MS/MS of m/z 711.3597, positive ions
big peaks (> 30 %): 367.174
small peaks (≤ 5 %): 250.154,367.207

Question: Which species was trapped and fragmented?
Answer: [2M+Na]+
Question: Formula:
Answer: C18H24N4O3
Question: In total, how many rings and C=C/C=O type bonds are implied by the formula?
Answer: 9
Question: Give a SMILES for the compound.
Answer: C1(OC)CC(COc2cccnc2)N(C(=O)c2cnn(C(C)C)c2)C1
Question: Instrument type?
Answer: Bruker timsTOF Pro 2
Question: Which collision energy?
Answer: 20/40/60 eV combined
Question: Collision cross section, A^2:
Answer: 261.9
